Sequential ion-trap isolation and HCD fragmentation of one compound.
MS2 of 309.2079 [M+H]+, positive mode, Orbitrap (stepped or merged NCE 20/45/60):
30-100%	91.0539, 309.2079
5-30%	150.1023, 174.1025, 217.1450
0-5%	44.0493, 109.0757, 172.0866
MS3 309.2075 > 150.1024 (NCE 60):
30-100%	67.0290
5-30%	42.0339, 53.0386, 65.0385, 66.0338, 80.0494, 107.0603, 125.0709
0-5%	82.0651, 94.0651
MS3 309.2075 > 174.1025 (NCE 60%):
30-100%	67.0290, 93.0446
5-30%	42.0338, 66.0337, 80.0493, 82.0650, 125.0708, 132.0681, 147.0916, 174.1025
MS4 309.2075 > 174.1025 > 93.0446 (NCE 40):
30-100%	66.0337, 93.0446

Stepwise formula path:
C19H25N4+ -(C11H13N)-> C8H12N3+
C19H25N4+ -(C9H13N)-> C10H12N3+ -(C5H7N)-> C5H5N2+
Formula: C19H24N4
Smiles: Cc1cc(C)nc(N2CC3CN(Cc4ccccc4)CC3C2)n1
